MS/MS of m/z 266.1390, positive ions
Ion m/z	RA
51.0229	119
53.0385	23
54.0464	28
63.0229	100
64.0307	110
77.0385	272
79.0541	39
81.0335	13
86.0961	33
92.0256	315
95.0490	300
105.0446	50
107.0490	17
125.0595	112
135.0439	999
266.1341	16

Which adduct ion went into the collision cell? [M+H]+
Which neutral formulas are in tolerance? C14H19NO4 (+1.2 ppm), C7H19N7O2S (-1.4 ppm), C11H20FNO5 (-3.1 ppm), C7H16F5N5 (-3.3 ppm), C15H15N5 (-3.9 ppm); 7 CHNOPSFCl formulas within 5 ppm
Assigned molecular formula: C14H19NO4
Suggested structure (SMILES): COc1ccc(C(=O)NC(CC(C)C)C(=O)O)cc1
MS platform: Orbitrap ID-X, MSn scans merged into one pseudo-MS2
Energy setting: stepped or merged NCE 15/20/40/60
